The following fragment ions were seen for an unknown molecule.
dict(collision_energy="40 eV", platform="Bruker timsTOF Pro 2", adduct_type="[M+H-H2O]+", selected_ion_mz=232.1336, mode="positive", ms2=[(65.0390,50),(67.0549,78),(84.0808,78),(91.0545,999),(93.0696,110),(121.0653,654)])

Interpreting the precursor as [M+H-H2O]+ gives M = 232.1336 + 17.0033, i.e. 249.1369 Da.
Of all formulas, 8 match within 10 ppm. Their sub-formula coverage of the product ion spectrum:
C7H19N7OS -1.2 ppm, 100%
C14H19NO3 +1.6 ppm, 100%
C9H20ClN5O +5.0 ppm, 49%
C8H20N5O2P +5.7 ppm, 100%
C7H16FN7O2 +7.8 ppm, 100%
Candidate C14H19NO3 preferred (+1.6 ppm, RDBE 6); candidates such as C7H19N7OS achieve the same coverage only with more heteroatom kinds.
Going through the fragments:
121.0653 C8H9O+, loss of C6H9NO
93.0696 C7H9+, loss of C7H9NO2
91.0545 C7H7+, loss of C7H11NO2; benzyl/tropylium
84.0808 C5H10N+, loss of C9H8O2
67.0549 C5H7+, loss of C9H11NO2
Which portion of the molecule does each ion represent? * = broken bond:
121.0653 *Cc1ccccc1OC
93.0696 *Cc1ccccc1*
91.0545 *Cc1ccccc1*
84.0808 *NC1CCC(*)C1
The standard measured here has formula C14H19NO3 and structure COc1ccccc1CC(=O)NC1CCC(O)C1.
